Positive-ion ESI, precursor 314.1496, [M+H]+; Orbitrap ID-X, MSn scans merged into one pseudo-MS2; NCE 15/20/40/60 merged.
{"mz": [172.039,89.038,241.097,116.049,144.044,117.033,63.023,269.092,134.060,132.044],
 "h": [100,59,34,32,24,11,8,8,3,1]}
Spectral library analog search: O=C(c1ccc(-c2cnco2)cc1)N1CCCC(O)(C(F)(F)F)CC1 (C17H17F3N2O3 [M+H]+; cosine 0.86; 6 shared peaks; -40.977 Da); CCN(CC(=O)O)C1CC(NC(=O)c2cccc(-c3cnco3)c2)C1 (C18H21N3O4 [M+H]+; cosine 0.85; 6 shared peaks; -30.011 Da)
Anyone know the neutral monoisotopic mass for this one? 313.1426
Anyone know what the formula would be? C17H19N3O3
Any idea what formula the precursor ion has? C17H20N3O3+
Tentative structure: CN(C)C(=O)C1CCCN1C(=O)c1ocnc1-c1ccccc1
